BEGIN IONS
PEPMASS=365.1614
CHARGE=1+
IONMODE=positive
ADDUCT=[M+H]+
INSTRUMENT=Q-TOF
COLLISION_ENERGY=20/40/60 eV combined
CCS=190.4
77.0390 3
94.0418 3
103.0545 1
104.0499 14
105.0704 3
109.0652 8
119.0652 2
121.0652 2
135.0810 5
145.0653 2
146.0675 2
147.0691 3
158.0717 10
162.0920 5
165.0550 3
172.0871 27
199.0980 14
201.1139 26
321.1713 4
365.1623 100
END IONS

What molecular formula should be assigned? C20H20N4O3. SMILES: n12c(nnc1-c1ccccc1)CN(C(C(=O)O)c1cccc(OC)c1)CC2.
